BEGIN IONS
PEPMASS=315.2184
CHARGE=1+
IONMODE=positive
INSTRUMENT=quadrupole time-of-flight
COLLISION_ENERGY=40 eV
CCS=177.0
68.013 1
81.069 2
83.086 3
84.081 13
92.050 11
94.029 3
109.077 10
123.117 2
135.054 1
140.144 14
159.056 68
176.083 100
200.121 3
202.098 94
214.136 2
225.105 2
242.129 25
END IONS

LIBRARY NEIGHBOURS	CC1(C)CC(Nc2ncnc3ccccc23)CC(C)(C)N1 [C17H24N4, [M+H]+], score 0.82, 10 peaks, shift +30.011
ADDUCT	[M+H]+
CANDIDATE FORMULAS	C18H26N4O (+1.5 ppm), C18H34S2 (+3.0 ppm), C15H30N4OS (-9.3 ppm); 13 CHNOPSFCl formulas within 10 ppm
FORMULA	C18H26N4O
FRAGMENTS	202.098 C11H12N3O+, 176.083 C9H10N3O+, 159.056 C9H7N2O+
SMILES	n12cc(C)ccc1nc(NC1CC(C)(C)NC(C)(C)C1)cc2=O
